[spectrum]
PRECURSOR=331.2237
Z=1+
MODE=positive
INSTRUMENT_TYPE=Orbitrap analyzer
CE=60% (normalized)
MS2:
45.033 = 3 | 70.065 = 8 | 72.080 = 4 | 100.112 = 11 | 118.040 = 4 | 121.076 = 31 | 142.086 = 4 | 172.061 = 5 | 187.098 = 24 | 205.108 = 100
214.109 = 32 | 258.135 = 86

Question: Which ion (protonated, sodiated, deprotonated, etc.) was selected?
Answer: [M+H]+
Question: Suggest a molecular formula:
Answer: C17H26N6O
Question: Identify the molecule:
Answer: N-[2-(DIETHYLAMINO)ETHYL]-7-(PYRROLIDIN-1-YL)PYRAZOLO[1,5-A]PYRIMIDINE-5-CARBOXAMIDE
Question: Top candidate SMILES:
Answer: CCN(CC)CCNC(=O)c1cc(N2CCCC2)n2nccc2n1
